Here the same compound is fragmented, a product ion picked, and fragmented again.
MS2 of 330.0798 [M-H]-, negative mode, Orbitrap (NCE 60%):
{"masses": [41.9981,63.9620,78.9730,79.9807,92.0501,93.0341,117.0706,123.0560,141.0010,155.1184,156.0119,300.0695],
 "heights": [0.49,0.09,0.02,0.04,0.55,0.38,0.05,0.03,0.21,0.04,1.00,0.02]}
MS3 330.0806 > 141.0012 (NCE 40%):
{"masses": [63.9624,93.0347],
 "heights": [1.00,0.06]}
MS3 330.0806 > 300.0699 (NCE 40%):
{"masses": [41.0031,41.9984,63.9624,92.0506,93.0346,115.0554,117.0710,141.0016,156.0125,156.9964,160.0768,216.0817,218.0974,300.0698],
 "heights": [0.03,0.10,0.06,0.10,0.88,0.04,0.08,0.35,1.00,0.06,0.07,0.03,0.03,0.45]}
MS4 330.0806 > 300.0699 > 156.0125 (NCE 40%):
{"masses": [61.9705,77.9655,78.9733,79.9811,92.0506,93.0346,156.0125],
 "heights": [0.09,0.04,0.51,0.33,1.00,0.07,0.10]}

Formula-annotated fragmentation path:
C17H16NO4S- -(C11H11NO2)-> C6H5O2S-
C17H16NO4S- -(CH2O)-> C16H14NO3S- -(C10H8O)-> C6H6NO2S-
- Formula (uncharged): C17H17NO4S
- Proposed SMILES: O=C(CC1OCCc2ccccc21)NS(=O)(=O)c1ccccc1
